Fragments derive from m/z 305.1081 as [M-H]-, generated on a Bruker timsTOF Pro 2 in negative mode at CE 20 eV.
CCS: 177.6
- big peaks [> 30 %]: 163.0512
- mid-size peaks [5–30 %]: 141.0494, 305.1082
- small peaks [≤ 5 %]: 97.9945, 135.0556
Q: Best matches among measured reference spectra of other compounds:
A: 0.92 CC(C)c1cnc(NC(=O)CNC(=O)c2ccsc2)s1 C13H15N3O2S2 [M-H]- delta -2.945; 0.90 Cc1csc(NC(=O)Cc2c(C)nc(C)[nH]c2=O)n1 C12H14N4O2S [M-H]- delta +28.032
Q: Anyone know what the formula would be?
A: C14H18N4O2S
Q: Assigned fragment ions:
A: 163.0512 C8H7N2O2-, 141.0494 C6H9N2S-
Q: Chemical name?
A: 2-(2,4-dimethyl-6-oxo-1,6-dihydropyrimidin-5-yl)-N-[4-(propan-2-yl)-1,3-thiazol-2-yl]acetamide
Q: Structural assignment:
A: [nH]1c(C)nc(C)c(CC(=O)Nc2nc(C(C)C)cs2)c1=O
